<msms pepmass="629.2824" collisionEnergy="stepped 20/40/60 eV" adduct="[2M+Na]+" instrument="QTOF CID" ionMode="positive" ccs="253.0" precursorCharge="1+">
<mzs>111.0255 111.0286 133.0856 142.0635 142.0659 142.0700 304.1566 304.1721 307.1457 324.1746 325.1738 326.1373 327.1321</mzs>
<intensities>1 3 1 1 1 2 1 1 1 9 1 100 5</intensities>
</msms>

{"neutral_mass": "303.1471", "formula": "C17H21NO4", "rdbe": "8", "smiles": "O=C(Cc1ccc2c(c1)CCO2)NC1CCC(C(=O)O)CC1"}
